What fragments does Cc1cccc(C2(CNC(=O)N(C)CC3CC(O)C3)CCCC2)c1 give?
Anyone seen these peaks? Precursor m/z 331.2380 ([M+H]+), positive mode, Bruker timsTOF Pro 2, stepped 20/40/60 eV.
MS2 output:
strong (>30%): 331.2383 116.1078
medium (5-30%): 105.0707 98.0971 67.0546
weak (<5%): 313.2274 216.1383 79.0545
Ion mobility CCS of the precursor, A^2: 180.6
